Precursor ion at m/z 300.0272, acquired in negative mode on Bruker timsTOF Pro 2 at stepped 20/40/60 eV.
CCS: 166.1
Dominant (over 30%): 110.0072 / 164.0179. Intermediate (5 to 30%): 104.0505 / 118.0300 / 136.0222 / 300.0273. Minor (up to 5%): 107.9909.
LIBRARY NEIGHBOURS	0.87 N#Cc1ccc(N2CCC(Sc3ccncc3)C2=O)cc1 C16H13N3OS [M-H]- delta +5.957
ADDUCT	[M-H]-
FORMULA	C14H11N3OS2
FRAGMENTS	164.0179 C8H6NOS-, 136.0222 C7H6NS-, 110.0072 C5H4NS-, 107.9909 C5H2NS-
GROUPS	lactam, nitrile, thioether, pyridine, thiophene
SMILES	N#Cc1ccsc1N1CCC(Sc2ccncc2)C1=O
